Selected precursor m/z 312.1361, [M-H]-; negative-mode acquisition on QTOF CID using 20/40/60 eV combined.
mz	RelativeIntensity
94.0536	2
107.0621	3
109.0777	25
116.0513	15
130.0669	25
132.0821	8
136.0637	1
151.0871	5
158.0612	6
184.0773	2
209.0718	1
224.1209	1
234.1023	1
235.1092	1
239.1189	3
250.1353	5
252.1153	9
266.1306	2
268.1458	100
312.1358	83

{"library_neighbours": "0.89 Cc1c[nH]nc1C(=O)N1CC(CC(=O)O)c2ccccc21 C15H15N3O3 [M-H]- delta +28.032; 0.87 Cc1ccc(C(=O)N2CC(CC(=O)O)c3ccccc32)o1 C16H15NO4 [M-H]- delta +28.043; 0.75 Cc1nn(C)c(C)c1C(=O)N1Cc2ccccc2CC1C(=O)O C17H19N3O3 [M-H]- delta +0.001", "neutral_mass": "313.1426", "formula": "C17H19N3O3", "neutral_losses": "CO2 (carbon dioxide) to 268.1458, C2H4O2 (acetic acid) to 252.1153", "smiles": "Cc1nn(C)c(C)c1C(=O)N1CC(CC(=O)O)c2ccccc21", "name": "2-[1-(1,3,5-trimethyl-1H-pyrazole-4-carbonyl)-2,3-dihydro-1H-indol-3-yl]acetic acid"}
